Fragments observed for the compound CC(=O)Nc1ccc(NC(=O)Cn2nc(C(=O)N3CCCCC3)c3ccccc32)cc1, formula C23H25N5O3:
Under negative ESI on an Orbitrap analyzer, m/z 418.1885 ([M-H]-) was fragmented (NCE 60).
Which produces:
        Mass  rel_int [%]          ion
     102.034           23       C7H4N-
     105.045            3      C6H5N2-
     117.045           11      C7H5N2-
     129.045           21      C8H5N2-
     130.053            6      C8H6N2-
     133.040           57     C7H5N2O-
     147.056           36     C8H7N2O-
     149.071           10     C8H9N2O-
     157.040            4     C9H5N2O-
     175.050          100    C9H7N2O2-
     228.113           43   C13H14N3O-
